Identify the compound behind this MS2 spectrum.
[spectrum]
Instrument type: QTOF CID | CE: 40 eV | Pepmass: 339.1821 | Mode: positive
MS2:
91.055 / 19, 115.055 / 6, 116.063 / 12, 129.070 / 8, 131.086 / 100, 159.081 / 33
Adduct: [M+H]+
Precursor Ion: C19H23N4O2+
Diagnostic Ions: 91.055 = benzyl/tropylium
Formula: C19H22N4O2
Rdbe: 11
Name: 2-amino-6-[1-(2-cyclopropyl-5-methylbenzoyl)pyrrolidin-3-yl]pyrimidin-4-ol
Smiles: C1CC1c1ccc(C)cc1C(=O)N1CCC(c2cc(O)nc(N)n2)C1
